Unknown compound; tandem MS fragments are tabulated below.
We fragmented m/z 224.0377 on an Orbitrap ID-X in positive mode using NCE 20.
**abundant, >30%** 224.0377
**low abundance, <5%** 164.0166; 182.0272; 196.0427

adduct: [M+H]+
neutral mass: 223.0303
formula: C10H9NO3S
rdbe: 7
smiles: Cc1ccc(-c2nc(C)c(C(=O)O)s2)o1
